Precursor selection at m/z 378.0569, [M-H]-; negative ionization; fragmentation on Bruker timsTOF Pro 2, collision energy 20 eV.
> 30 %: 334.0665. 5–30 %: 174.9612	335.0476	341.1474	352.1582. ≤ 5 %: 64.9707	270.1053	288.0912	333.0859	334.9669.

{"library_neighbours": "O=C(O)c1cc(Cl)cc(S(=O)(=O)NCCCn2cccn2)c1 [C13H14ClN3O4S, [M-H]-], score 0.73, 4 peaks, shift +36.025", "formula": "C18H18ClNO4S", "fragments": "334.0665 C17H17ClNO2S-; 174.9612 C6H4ClO2S-", "groups": "carboxylic acid; sulfonamide; benzene ring; piperidine; aryl chloride", "smiles": "O=C(O)C1(c2ccccc2)CCN(S(=O)(=O)c2cccc(Cl)c2)CC1"}
